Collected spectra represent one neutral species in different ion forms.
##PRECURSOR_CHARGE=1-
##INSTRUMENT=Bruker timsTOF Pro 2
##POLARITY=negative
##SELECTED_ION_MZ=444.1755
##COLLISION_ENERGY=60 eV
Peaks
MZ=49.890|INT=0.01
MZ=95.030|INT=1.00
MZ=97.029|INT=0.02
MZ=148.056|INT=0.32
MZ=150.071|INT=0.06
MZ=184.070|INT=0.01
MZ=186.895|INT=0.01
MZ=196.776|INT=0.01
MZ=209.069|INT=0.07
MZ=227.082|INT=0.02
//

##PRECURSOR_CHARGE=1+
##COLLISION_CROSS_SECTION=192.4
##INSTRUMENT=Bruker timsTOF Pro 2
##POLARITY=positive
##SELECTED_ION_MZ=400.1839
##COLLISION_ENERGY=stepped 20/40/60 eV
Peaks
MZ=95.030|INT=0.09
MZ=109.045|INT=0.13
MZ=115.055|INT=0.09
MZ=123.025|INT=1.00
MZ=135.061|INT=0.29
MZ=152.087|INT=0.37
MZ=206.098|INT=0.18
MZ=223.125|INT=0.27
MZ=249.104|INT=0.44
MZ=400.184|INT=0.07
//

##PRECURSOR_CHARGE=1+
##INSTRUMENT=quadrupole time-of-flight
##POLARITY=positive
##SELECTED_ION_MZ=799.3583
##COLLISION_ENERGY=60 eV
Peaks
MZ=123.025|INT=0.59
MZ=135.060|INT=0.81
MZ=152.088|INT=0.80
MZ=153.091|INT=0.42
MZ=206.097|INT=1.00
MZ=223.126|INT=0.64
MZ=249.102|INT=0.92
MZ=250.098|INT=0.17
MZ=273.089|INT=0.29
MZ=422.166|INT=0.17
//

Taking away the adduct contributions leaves 399.1773 from 444.1755 as [M+HCOO]-, 399.1766 from 400.1839 as [M+H]+, 399.1755 from 799.3583 as [2M+H]+.
Formula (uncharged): C22H23F2N3O2
Fragmentation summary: from the [M+HCOO]- precursor, 150.071 C9H9FN-; 148.056 C9H7FN-; 95.030 C6H4F-
Structure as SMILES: C(=O)(NC1CCN(C(=O)c2ccccc2F)CC1)NC1CC1c1cccc(F)c1
